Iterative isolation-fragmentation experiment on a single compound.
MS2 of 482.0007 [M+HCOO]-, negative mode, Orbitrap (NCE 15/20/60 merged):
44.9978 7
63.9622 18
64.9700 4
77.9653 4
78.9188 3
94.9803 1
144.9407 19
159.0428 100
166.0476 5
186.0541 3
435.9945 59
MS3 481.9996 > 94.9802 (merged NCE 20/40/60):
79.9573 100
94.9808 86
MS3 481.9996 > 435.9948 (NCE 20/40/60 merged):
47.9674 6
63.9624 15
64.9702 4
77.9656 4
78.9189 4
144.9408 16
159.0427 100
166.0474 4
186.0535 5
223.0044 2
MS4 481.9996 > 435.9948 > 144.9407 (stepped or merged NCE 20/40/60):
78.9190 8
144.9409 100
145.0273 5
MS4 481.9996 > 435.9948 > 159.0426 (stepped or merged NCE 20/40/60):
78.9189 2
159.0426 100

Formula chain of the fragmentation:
C16H16BrF3N3O4S- -(CH2O2)-> C15H14BrF3N3O2S- -(C12H12F3NO2S)-> C3H2BrN2-
C16H16BrF3N3O4S- -(CH2O2)-> C15H14BrF3N3O2S- -(C7H8BrN3O2S)-> C8H6F3-
- Formula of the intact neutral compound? C15H15BrF3N3O2S
- Suggested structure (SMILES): O=S(=O)(Cc1ccc(C(F)(F)F)cc1)N1CC(Cn2cc(Br)cn2)C1
